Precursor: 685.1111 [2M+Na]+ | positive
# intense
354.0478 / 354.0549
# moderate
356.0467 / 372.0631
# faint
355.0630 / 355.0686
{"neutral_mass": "331.0602", "formula": "C13H12F3N3O2S", "instrument": "Bruker timsTOF Pro 2", "collision_energy": "40 eV", "ccs": "263.7"}
